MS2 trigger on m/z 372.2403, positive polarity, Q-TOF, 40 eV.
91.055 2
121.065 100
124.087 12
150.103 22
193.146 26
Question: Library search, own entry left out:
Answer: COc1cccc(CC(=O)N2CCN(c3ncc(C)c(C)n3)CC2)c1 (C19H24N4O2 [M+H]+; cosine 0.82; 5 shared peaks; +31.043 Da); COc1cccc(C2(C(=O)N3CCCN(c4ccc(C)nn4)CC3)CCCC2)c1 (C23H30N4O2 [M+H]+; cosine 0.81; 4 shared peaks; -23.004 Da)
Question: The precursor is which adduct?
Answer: [M+H]+
Question: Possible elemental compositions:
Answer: C18H34N3O3P (-2.0 ppm), C20H29N5O2 (+2.4 ppm), C19H34ClN3O2 (-2.5 ppm); 30 CHNOPSFCl formulas within 10 ppm
Question: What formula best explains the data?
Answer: C20H29N5O2
Question: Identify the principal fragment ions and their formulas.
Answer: 193.146 C10H17N4+, 150.103 C8H12N3+, 124.087 C6H10N3+, 121.065 C8H9O+
Question: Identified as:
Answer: 2-[3-(4-ethyl-4H-1,2,4-triazol-3-yl)piperidin-1-yl]-N-[(4-methoxyphenyl)methyl]-N-methylacetamide
Question: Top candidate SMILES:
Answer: CCn1cnnc1C1CCCN(CC(=O)N(C)Cc2ccc(OC)cc2)C1
